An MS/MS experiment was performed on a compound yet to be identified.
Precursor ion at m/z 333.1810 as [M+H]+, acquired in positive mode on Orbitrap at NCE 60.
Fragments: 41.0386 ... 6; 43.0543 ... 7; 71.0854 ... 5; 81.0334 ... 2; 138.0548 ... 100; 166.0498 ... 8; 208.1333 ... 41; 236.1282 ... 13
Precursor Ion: C18H25N2O4+
Fragments: 236.1282 C13H18NO3+, 208.1333 C12H18NO2+, 166.0498 C8H8NO3+, 138.0548 C7H8NO2+, 71.0854 C5H11+, 43.0543 C3H7+, 41.0386 C3H5+
Formula: C18H24N2O4
Groups: amide; pyridine; furan
Smiles: Cc1c(OCC(=O)NCc2ccco2)c(=O)ccn1CCC(C)C
